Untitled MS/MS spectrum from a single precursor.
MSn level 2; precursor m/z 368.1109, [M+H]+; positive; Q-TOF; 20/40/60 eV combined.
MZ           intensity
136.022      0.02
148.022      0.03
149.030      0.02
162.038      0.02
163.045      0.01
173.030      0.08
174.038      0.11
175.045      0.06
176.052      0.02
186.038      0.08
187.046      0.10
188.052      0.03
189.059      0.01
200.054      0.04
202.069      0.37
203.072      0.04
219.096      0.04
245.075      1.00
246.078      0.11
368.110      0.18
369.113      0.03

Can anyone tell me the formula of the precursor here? C16H22N3O3S2+. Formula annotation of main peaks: 245.075 C13H13N2OS+; 202.069 C12H12NS+; 186.038 C11H8NS+; 175.045 C10H9NS+; 174.038 C10H8NS+. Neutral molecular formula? C16H21N3O3S2. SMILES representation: C1CN(C(=O)NCCS(C)(=O)=O)CCC1c1nc2ccccc2s1.
